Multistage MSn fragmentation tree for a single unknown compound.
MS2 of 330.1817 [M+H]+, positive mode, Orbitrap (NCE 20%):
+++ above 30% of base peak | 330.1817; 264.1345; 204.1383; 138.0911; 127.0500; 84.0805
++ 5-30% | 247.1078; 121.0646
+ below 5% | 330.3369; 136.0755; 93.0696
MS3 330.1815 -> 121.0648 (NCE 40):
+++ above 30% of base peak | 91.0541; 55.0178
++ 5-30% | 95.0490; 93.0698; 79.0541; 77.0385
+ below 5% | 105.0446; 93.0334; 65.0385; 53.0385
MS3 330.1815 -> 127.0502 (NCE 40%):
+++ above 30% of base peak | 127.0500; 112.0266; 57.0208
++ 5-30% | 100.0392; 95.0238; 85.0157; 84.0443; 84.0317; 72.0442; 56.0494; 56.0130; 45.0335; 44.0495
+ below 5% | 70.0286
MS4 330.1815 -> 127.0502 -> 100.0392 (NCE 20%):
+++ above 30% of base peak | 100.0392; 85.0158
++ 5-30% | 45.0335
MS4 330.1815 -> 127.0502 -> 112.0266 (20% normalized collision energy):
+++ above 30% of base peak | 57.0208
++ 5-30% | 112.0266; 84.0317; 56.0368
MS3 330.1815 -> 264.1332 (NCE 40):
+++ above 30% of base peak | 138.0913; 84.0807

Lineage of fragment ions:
C18H24N3O3+ -(C10H15N3O2)-> C8H9O+
C18H24N3O3+ -(C13H17NO)-> C5H7N2O2+ -(CHN)-> C4H6NO2+
C18H24N3O3+ -(C13H17NO)-> C5H7N2O2+ -(CH3)-> C4H4N2O2+
C18H24N3O3+ -(C5H6)-> C13H18N3O3+
formula	C18H23N3O3
smiles	C1CC(Oc2ncc(OC)cn2)CCN1C(=O)C1CC2C=CC1C2
